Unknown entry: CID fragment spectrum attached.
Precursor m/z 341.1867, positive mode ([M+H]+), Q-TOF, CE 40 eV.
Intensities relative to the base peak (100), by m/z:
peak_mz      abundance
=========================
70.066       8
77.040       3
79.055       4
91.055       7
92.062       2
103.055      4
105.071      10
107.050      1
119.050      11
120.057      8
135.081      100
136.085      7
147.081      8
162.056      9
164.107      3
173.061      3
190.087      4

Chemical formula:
C20H24N2O3
Can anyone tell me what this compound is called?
(3S)-N-[(3-methoxy-4-methylphenyl)methyl]-3-phenoxypyrrolidine-1-carboxamide
2D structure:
COc1cc(CNC(=O)N2CCC(Oc3ccccc3)C2)ccc1C
